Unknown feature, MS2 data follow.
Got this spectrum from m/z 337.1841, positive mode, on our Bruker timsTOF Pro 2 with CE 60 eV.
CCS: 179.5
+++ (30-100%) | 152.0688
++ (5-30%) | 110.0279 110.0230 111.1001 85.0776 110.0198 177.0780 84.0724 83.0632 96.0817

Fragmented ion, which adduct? [M+H]+
Neutral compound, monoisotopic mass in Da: 336.1773
Calculated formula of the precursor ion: C14H24F3N4O2+
Which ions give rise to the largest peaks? 152.0688 C6H9F3N+; 110.0198 C3H3F3N+; 85.0776 C4H9N2+
Fragment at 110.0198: C3H3F3N+
Going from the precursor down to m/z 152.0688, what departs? C8H15N3O2
Based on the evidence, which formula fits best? C14H23F3N4O2
double_bond_equivalents: 4
Does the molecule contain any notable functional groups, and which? lactam, tertiary amine, urea, piperazine, trifluoromethyl
Which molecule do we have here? N-ethyl-4-[2-oxo-1-(2,2,2-trifluoroethyl)piperidin-3-yl]piperazine-1-carboxamide
Structure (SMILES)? CCNC(=O)N1CCN(C2CCCN(CC(F)(F)F)C2=O)CC1
